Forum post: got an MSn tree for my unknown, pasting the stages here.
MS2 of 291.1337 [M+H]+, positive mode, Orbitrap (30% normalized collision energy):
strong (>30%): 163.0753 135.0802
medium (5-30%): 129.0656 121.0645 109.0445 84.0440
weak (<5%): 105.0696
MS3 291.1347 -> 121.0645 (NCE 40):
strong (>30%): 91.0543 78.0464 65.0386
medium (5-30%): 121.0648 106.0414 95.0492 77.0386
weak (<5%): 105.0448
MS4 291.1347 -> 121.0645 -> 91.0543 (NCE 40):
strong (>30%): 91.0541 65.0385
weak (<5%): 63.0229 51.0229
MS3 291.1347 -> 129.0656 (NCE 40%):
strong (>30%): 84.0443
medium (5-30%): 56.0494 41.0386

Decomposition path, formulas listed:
C15H19N2O4+ -(C7H10N2O3)-> C8H9O+ -(CH2O)-> C7H7+
C15H19N2O4+ -(C10H10O2)-> C5H9N2O2+
1. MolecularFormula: C15H18N2O4
2. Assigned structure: COc1cccc(CCC(=O)NC2CCC(=O)NC2=O)c1
